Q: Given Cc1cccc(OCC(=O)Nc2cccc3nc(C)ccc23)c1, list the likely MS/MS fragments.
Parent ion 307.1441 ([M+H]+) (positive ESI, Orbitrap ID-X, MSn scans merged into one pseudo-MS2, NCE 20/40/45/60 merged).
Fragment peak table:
307.1443 (93, C19H19N2O2+), 199.0865 (100, C12H11N2O+), 185.0709 (20, C11H9N2O+), 181.0760 (11, C12H9N2+), 171.0916 (25, C11H11N2+), 159.0916 (10, C10H11N2+), 158.0837 (7, C10H10N2+), 157.0885 (8), 155.0602 (7, C10H7N2+), 154.0650 (18), 143.0728 (8, C10H9N+), 140.0494 (7, C10H6N+)
